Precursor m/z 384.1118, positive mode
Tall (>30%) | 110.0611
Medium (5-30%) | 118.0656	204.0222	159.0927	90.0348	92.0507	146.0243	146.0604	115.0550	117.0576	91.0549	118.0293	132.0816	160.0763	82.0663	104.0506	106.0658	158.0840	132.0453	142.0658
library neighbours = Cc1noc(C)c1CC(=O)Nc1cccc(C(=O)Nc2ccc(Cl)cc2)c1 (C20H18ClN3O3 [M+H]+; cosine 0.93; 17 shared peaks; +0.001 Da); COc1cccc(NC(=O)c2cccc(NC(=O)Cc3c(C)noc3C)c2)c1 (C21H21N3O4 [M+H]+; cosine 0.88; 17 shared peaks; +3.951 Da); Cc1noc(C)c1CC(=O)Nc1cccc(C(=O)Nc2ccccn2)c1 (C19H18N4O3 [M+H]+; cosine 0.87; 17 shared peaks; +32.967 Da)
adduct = [M+H]+
formula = C20H18ClN3O3
fragments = 118.0656 C8H8N+, 110.0611 C6H8NO+, 90.0348 C6H4N+
groups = amide, benzene ring, aryl chloride
smiles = Cc1noc(C)c1CC(=O)Nc1cccc(C(=O)Nc2cccc(Cl)c2)c1
instrument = Bruker timsTOF Pro 2
collision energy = 60 eV
ccs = 192.0
